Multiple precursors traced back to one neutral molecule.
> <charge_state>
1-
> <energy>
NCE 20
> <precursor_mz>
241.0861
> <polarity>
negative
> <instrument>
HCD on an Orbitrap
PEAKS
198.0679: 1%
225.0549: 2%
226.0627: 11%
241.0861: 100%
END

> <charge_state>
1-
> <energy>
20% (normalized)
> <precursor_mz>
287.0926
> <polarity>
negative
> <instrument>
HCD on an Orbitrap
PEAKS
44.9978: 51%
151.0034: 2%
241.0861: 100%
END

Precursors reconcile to 242.0934 from 241.0861 as [M-H]-, 242.0944 from 287.0926 as [M+HCOO]-.
formula	C15H14O3
fragments	from the [M-H]- precursor, 226.0627 C14H10O3-
class	Phenylpropanoids and polyketides > Stilbenes
np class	Shikimates and Phenylpropanoids; Stilbenoids
name	Thunalbene
smiles	c1c(O)cc(OC)cc1C=Cc1cccc(O)c1
